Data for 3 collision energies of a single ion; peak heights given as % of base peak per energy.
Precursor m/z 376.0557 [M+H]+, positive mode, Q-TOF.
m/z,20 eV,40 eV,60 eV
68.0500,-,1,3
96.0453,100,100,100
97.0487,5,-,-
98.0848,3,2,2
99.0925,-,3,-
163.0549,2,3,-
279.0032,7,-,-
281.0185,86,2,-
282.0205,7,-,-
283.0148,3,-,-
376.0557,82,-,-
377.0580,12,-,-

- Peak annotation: 281.0185 C9H14ClN2O2S2+; 96.0453 C5H6NO+
- Predicted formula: C14H18ClN3O3S2
- Inferred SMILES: Cc1ncc(CN2CCCN(S(=O)(=O)c3ccc(Cl)s3)CC2)o1
